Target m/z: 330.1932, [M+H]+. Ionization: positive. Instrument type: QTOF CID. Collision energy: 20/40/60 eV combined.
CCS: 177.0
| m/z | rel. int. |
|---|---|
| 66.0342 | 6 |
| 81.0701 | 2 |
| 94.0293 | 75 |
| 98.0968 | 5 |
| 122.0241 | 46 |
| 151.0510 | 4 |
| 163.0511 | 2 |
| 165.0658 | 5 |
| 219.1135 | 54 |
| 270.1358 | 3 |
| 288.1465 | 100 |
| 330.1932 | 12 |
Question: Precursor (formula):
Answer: C17H24N5O2+
Question: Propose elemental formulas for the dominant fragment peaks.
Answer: 288.1465 C14H18N5O2+; 219.1135 C12H15N2O2+; 94.0293 C5H4NO+
Question: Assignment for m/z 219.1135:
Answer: C12H15N2O2+
Question: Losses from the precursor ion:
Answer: C3H6 (propene) to 288.1465
Question: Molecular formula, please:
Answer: C17H23N5O2
Question: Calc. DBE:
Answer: 9
Question: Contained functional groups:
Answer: amide, pyridine, piperidine
Question: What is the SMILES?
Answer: CC(C)Oc1cccc(C(=O)N2CCCC(Cn3cncn3)C2)n1
